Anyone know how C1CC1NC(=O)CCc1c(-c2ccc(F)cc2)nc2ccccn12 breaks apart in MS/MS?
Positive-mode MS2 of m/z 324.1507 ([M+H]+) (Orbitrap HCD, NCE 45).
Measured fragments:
>30%: [225.082]
5-30%: [324.151, 267.093, 226.090]
<5%: [239.098]
